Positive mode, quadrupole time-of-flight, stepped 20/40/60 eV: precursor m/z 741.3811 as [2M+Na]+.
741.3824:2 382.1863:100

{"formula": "C18H25N5O3"}
